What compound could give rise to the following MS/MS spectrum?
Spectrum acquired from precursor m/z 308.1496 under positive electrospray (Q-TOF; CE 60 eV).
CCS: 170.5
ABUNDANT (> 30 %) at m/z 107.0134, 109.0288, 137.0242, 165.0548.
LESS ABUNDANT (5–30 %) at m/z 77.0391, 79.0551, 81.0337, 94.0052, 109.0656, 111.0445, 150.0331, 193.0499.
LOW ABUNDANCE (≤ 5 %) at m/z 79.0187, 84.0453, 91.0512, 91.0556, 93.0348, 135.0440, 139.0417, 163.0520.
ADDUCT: [M+H]+
NEUTRAL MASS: 307.1420
PRECURSOR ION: C16H22NO5+
FRAGMENTS: 165.0548 C9H9O3+; 137.0242 C7H5O3+; 109.0288 C6H5O2+; 107.0134 C6H3O2+; 94.0052 C5H2O2+
DIAGNOSTIC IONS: 77.0391 = phenyl
FORMULA: C16H21NO5
RDBE: 7
GROUPS: amide; methoxy; benzene ring; morpholine
SMILES: COc1cc(C(=O)N2CC(C)OCC2C)cc2c1OCCO2
